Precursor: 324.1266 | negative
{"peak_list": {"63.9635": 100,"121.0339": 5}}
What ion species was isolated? [M-H]-. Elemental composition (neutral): C16H23NO4S. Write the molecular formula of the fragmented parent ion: C16H22NO4S-. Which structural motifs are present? amide, sulfone, benzene ring. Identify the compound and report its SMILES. CC(C)CS(=O)(=O)CCC(=O)NC1CCOc2ccccc21. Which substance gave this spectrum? N-(3,4-dihydro-2H-1-benzopyran-4-yl)-3-(2-methylpropanesulfonyl)propanamide. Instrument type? Bruker timsTOF Pro 2. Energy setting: 60 eV. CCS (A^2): 174.6.
